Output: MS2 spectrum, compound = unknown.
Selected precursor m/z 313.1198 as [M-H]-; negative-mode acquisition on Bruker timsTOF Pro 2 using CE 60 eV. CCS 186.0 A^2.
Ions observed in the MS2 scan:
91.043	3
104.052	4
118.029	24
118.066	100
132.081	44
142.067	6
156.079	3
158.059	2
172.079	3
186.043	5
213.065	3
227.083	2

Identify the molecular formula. C17H18N2O4
Detected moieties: carboxylic acid, amide, benzene ring
Deduced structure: CC(Cc1ccc(NC(=O)c2cc(C3CC3)no2)cc1)C(=O)O
